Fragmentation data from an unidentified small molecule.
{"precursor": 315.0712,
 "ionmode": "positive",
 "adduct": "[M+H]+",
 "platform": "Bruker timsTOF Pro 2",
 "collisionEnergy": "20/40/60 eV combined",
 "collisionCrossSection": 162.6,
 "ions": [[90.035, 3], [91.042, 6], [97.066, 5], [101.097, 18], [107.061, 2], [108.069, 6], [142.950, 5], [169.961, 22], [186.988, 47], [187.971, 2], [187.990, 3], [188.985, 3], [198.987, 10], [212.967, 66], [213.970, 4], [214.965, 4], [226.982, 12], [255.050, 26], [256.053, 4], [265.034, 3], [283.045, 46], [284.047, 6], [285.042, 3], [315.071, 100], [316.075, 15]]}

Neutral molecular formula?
C13H19BrN2O2
Contained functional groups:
amide, methoxy, pyridine, aryl bromide
Canonical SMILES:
CCC(C)C(OC)C(=O)Nc1ncc(C)cc1Br
Can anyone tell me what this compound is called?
N-(3-bromo-5-methylpyridin-2-yl)-2-methoxy-3-methylpentanamide
